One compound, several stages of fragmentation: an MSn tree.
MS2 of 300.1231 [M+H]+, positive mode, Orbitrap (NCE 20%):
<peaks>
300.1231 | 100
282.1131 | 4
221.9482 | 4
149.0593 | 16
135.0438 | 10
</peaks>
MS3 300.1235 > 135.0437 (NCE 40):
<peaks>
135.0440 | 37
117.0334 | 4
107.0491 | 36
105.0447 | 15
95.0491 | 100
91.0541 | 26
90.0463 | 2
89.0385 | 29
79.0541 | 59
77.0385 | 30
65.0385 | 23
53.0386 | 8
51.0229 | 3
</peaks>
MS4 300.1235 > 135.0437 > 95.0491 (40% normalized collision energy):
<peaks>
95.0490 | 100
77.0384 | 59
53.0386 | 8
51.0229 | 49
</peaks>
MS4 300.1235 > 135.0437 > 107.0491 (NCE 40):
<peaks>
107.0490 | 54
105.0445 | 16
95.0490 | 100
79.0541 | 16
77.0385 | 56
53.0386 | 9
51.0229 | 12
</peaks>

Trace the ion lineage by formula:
C17H18NO4+ -(C9H11NO2)-> C8H7O2+ -(C2O)-> C6H7O+
C17H18NO4+ -(C9H11NO2)-> C8H7O2+ -(CO)-> C7H7O+
formula: C17H17NO4
smiles: CCOc1ccc(C(=O)NCc2cccc(C(=O)O)c2)cc1
